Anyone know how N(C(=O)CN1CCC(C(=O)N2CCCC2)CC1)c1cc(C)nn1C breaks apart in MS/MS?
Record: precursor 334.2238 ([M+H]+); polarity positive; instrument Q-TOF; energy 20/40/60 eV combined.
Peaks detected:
334.2246 (96, C17H28N5O2+), 263.1506 (31, C13H19N4O2+), 195.1499 (100, C11H19N2O+), 166.1229 (25, C10H16NO+), 152.1075 (10, C9H14NO+), 126.0920 (22, C7H12NO+), 96.0812 (61, C6H10N+)
